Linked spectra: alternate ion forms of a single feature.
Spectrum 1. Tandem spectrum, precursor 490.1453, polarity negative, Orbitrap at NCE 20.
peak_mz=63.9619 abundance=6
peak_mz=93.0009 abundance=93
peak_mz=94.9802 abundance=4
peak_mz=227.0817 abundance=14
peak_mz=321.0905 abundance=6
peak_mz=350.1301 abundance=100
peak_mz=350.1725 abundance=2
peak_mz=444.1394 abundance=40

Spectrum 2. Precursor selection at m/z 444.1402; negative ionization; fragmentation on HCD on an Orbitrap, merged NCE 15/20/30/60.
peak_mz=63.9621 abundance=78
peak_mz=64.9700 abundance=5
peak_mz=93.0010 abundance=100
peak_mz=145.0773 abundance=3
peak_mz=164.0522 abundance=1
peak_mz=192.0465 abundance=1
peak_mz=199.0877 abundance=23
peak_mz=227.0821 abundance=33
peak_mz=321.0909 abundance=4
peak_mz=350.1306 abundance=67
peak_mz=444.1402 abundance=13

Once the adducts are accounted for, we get 445.1471 from 490.1453 as [M+HCOO]-; 445.1475 from 444.1402 as [M-H]-.
Molecular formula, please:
C22H24FN3O4S
Formula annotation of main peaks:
from the [M-H]- precursor, 350.1306 C20H17FN3O2-; 227.0821 C13H11N2O2-; 199.0877 C12H11N2O-; 93.0010 C2H5O2S-; 63.9621 O2S-
Proposed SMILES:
CCS(=O)(=O)N1CCCc2cc(NC(=O)C3CC(=O)N(c4ccc(F)cc4)C3)ccc21
